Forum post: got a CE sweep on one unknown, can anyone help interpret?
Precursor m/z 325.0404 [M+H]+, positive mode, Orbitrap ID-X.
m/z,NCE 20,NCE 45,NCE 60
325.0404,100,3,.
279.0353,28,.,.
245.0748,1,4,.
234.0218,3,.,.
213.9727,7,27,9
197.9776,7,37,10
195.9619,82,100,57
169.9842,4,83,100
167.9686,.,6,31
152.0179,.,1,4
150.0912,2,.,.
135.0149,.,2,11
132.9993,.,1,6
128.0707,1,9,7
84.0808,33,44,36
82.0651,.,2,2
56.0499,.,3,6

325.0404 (C14H14ClN2O3S+) is most intense at low collision energy but is overtaken by 169.9842 (C7H5ClNS+) at high collision energy.
Q: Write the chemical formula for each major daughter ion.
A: 279.0353 C13H12ClN2OS+, 197.9776 C8H5ClNOS+, 195.9619 C8H3ClNOS+, 169.9842 C7H5ClNS+, 167.9686 C7H3ClNS+, 135.0149 C7H5NS+, 84.0808 C5H10N+
Q: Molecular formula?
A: C14H13ClN2O3S
Q: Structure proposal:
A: O=C(O)C1CCCCN1C(=O)c1sc2ncccc2c1Cl
